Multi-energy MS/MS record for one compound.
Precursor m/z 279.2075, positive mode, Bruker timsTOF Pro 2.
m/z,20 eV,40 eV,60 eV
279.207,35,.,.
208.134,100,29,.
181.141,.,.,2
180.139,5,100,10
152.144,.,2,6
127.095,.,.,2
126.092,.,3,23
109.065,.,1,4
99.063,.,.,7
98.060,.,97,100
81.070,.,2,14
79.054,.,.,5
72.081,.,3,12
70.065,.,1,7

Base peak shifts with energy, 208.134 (C12H18NO2+) first, then 98.060 (C5H8NO+) at the top of the ramp.
Ion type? [M+H]+
Write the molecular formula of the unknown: C16H26N2O2
Structure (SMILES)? O=C(C1CCC(C(=O)N2CCCC2)CC1)N1CCCC1
